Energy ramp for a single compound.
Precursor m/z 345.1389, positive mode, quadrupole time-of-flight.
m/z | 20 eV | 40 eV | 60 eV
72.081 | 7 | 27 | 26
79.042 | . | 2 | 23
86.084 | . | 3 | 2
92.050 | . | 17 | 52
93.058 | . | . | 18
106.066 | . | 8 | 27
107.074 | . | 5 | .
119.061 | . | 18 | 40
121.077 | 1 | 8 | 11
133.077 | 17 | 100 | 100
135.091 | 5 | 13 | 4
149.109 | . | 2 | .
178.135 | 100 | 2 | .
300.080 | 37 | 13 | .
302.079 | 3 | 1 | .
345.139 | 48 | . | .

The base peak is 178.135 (C10H16N3+) when the collision energy is low and 133.077 (C8H9N2+) when it is high.
ADDUCT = [M+H]+
FRAGMENTS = 300.080 C15H14N3O2S+, 178.135 C10H16N3+, 135.091 C8H11N2+, 133.077 C8H9N2+, 121.077 C7H9N2+, 119.061 C7H7N2+, 106.066 C7H8N+, 93.058 C6H7N+
FORMULA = C17H20N4O2S
SMILES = CN(C)CCN(Cc1ccccn1)S(=O)(=O)c1cccc(C#N)c1
